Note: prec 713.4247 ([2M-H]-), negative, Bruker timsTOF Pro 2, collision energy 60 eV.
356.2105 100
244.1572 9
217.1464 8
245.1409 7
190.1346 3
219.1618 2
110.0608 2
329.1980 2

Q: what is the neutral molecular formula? C19H27N5O2
For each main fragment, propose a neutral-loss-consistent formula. 356.2105 C19H26N5O2-, 245.1409 C13H17N4O-, 244.1572 C13H18N5-, 217.1464 C12H17N4-, 190.1346 C11H16N3-
What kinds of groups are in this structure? amide, nitrile, pyrrolidine
Identify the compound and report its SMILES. n1[nH]c(C2CN(C(=O)C3(C#N)CCOCC3)CC2C2CC2)nc1C(C)C
